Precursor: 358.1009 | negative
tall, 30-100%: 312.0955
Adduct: [M+HCOO]-
Formula: C17H13F2N3O
Fragments: 312.0955 C17H12F2N3O-
Neutral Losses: CH2O2 (formic acid from the adduct) to 312.0955
Name: 3,4-DIFLUORO-N-{[4-(1H-IMIDAZOL-1-YL)PHENYL]METHYL}BENZAMIDE
Smiles: O=C(NCc1ccc(-n2ccnc2)cc1)c1ccc(F)c(F)c1
Instrument: Orbitrap ID-X
Collision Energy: 15% (normalized)
